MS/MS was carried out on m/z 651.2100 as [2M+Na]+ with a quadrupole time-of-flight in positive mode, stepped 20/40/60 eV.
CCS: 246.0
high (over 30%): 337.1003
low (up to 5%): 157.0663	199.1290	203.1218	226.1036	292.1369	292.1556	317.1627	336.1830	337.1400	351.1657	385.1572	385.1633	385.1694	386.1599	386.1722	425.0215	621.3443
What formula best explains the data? C14H19FN2O3S. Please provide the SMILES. CC(=O)Nc1cc(S(=O)(=O)NC2CCCC2C)ccc1F. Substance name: N-{2-fluoro-5-[(2-methylcyclopentyl)sulfamoyl]phenyl}acetamide.
